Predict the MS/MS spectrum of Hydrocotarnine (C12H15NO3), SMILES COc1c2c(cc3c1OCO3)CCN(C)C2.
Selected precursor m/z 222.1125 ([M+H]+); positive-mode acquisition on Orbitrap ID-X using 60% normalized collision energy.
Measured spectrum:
[44.0493:100]
[91.0538:13]
[93.0695:8]
[179.0699:8]
[121.0644:6]
[95.0487:6]
[135.0800:5]
[105.0695:4]
